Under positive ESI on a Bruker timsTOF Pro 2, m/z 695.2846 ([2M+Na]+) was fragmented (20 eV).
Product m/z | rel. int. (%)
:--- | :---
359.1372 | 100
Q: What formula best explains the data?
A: C20H20N2O3
